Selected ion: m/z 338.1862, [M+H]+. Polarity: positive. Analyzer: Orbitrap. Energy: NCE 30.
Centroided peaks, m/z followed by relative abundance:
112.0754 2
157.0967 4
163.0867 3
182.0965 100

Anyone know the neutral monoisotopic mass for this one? 337.1790. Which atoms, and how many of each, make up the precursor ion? C20H24N3O2+. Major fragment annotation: 182.0965 C13H12N+; 163.0867 C9H11N2O+; 157.0967 C7H13N2O2+. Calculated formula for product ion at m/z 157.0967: C7H13N2O2+. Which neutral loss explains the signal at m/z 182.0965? C7H12N2O2. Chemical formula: C20H23N3O2. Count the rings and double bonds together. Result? 11. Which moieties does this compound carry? amide, lactam, benzene ring, pyridine. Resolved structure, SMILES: CC(NC(=O)C1(C)CCC(=O)NC1)c1ccc(-c2cccnc2)cc1. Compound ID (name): 3-methyl-6-oxo-N-{1-[4-(pyridin-3-yl)phenyl]ethyl}piperidine-3-carboxamide.
